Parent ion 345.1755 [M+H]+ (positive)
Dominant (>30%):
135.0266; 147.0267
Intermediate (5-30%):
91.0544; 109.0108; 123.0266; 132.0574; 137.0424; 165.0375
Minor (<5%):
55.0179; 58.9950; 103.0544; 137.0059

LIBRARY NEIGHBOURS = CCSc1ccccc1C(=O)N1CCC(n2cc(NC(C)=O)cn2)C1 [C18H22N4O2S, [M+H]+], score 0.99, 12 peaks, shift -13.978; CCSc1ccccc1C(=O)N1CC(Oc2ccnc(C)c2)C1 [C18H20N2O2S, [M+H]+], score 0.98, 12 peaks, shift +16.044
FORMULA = C18H24N4OS
PRECURSOR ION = C18H25N4OS+
GROUPS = amide; thioether; benzene ring; piperazine; imidazole
SMILES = CCSc1ccccc1C(=O)N1CCN(c2nccn2CC)CC1
INSTRUMENT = Orbitrap ID-X
COLLISION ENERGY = 60% (normalized)
